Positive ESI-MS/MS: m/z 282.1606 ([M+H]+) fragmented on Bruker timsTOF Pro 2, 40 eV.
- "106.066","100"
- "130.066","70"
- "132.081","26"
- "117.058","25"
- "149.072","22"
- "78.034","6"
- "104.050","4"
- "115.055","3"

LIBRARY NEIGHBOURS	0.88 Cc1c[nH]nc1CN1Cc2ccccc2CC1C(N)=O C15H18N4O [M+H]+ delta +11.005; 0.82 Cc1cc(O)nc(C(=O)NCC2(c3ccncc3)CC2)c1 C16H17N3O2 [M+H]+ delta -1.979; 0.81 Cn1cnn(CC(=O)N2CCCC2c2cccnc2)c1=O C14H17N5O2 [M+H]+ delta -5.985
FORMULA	C17H19N3O
PRECURSOR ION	C17H20N3O+
FRAGMENTS	132.081 C9H10N+, 130.066 C9H8N+, 106.066 C7H8N+
SMILES	O=C(NCCc1ccccn1)C1(c2ccncc2)CCC1
